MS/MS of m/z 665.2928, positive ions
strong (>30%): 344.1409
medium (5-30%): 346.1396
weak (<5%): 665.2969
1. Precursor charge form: [2M+Na]+
2. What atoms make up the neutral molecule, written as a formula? C16H23N3O2S
3. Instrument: Bruker timsTOF Pro 2
4. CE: 20 eV
5. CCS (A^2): 249.6
